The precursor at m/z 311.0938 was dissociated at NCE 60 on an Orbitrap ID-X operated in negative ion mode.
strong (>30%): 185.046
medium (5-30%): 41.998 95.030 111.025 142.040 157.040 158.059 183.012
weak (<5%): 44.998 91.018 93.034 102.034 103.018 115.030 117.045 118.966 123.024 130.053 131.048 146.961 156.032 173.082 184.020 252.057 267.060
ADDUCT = [M-H]-
CANDIDATE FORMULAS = C9H10F2N10O (+1.2 ppm), C16H13FN4O2 (-3.8 ppm), C12H9FN10 (+4.8 ppm); 27 CHNOPSFCl formulas within 5 ppm
FORMULA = C16H13FN4O2
GROUPS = amide; methoxy; benzene ring; aryl fluoride
SMILES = COc1ccc(F)cc1C(=O)Nc1cccc(-c2ncn[nH]2)c1
